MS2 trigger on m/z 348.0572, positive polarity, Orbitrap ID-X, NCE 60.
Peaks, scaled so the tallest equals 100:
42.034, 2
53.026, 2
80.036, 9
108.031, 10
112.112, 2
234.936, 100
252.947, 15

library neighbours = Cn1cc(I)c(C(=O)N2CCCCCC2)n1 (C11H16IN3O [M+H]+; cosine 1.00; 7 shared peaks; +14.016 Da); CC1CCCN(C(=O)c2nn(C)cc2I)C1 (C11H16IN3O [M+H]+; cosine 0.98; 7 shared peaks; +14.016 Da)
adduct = [M+H]+
neutral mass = 347.0495
formula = C12H18IN3O
smiles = Cn1cc(I)c(C(=O)N2CC(C)CC(C)C2)n1
